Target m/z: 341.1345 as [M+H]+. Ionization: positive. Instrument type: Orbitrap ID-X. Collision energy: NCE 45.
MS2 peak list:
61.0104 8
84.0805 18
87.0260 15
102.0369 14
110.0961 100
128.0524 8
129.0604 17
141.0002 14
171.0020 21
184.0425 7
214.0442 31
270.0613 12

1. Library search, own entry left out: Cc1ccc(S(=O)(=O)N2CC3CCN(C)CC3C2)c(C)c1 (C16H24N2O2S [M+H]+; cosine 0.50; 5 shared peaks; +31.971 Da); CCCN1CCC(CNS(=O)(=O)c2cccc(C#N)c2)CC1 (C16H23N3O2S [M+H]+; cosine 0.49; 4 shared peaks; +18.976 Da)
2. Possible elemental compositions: C14H26FO4PS (-0.4 ppm), C15H20N2O7 (+0.5 ppm), C13H22F2N2O4S (+1.1 ppm), C16H24N2O2S2 (-2.0 ppm); 35 CHNOPSFCl formulas within 5 ppm
3. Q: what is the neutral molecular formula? C16H24N2O2S2
4. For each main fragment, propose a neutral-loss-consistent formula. 141.0002 C6H5O2S+; 129.0604 C6H11NS+; 110.0961 C7H12N+; 87.0260 C4H7S+; 84.0805 C5H10N+
5. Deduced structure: c1cccc(S(=O)(=O)N2CCCSCC2CN2CCCC2)c1
